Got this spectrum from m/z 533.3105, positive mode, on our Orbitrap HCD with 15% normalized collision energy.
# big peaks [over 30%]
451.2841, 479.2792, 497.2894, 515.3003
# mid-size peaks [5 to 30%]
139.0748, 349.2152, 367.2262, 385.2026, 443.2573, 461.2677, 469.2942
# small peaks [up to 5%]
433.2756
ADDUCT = [M+H]+
FORMULA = C30H44O8
NP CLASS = Terpenoids > Triterpenoids
NAME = Ganoderic Acid G
SMILES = CC(CC(=O)CC(C)C1CC(=O)C2(C)C3=C(C(=O)C(O)C12C)C1(C)CCC(O)C(C)(C)C1CC3O)C(=O)O
